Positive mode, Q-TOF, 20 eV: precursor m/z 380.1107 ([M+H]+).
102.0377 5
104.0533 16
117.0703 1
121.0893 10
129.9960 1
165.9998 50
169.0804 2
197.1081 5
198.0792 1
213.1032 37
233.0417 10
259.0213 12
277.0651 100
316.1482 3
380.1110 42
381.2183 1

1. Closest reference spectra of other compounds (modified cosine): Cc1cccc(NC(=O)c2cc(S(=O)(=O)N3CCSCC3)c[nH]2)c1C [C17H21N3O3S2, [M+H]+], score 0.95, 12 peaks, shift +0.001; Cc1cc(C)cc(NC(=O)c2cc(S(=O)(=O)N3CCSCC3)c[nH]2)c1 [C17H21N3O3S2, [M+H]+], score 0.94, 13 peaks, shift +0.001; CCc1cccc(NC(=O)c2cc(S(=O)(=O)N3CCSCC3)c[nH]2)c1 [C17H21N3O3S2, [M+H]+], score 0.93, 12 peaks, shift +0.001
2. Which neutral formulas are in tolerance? C10H19ClN9O3P (-0.7 ppm), C17H21N3O3S2 (+2.6 ppm), C12H13F4N7O3 (+4.8 ppm), C12H16ClF6N5 (+9.4 ppm); 130 CHNOPSFCl formulas within 10 ppm
3. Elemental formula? C17H21N3O3S2
4. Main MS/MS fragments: 277.0651 C13H13N2O3S+; 213.1032 C13H13N2O+; 165.9998 C4H8NO2S2+
5. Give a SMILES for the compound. Cc1ccc(C)c(NC(=O)c2cc(S(=O)(=O)N3CCSCC3)c[nH]2)c1
